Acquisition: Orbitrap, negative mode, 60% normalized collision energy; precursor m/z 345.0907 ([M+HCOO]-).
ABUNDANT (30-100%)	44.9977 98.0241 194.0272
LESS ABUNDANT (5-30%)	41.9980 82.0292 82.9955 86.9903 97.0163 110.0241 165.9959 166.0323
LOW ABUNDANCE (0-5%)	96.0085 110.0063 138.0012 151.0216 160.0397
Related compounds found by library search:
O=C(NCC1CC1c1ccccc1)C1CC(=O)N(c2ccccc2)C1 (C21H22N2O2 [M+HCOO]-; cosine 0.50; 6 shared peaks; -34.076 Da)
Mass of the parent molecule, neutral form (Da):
300.0932
Candidate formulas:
C10H19Cl2FN4O (+1.7 ppm), C16H16N2O2S (-2.5 ppm), C18H17ClO2 (+2.6 ppm), C8H15ClF2N6O2 (+4.0 ppm), C7H15F2N6O3P (+4.6 ppm); 26 CHNOPSFCl formulas within 5 ppm
Suggest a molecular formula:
C16H16N2O2S
Peak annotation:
194.0272 C9H8NO2S-, 166.0323 C8H8NOS-, 110.0241 C5H4NO2-, 98.0241 C4H4NO2-, 97.0163 C4H3NO2-, 82.9955 C4H3S-, 82.0292 C4H4NO-, 41.9980 CNO-
Do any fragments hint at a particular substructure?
41.9980 = cyanate
Putative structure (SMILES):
O=C(NCc1cccs1)C1CC(=O)N(c2ccccc2)C1
